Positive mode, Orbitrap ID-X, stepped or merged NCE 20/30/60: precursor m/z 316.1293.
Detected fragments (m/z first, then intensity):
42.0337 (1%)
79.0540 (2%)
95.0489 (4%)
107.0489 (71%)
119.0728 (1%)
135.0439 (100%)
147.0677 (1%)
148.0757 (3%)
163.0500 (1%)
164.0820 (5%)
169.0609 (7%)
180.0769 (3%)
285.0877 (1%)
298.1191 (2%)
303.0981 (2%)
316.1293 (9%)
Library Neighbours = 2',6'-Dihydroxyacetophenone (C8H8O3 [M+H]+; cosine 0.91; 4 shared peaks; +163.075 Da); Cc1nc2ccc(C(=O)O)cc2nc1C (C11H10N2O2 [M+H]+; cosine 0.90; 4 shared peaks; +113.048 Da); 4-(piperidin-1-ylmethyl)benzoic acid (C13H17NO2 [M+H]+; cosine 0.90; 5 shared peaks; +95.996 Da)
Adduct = [M+H]+
Candidate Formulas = C16H17N3O4 (+0.4 ppm), C11H17F4N3O3 (+4.5 ppm), C13H24ClF2NOS (-4.7 ppm); 22 CHNOPSFCl formulas within 5 ppm
Formula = C16H17N3O4
Precursor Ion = C16H18N3O4+
Fragments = 180.0769 C8H10N3O2+, 164.0820 C8H10N3O+, 148.0757 C9H10NO+, 135.0439 C8H7O2+, 107.0489 C7H7O+, 95.0489 C6H7O+
Rdbe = 10
Smiles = Cc1n[nH]c(=O)c(C(=O)N(C)Cc2ccc(C(=O)O)cc2)c1C
